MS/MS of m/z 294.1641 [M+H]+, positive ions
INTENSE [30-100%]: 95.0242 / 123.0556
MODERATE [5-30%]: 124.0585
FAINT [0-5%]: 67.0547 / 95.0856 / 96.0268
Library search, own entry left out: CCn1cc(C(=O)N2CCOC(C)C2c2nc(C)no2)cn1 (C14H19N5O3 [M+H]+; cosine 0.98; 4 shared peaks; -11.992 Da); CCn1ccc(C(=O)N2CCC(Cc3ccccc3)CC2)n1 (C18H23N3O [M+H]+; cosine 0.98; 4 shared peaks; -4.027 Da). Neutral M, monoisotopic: 293.1562. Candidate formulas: C15H23N3OS (+2.2 ppm), C13H28NO2PS (-3.5 ppm), C14H25ClFNO2 (+3.5 ppm), C8H20FN9S (+7.4 ppm); 18 CHNOPSFCl formulas within 10 ppm. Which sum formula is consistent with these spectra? C15H23N3OS. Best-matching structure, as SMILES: CCn1cc(C(=O)N2CCSC3(CCCCC3)C2)cn1. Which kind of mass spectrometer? Bruker timsTOF Pro 2. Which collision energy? 40 eV. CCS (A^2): 170.5.
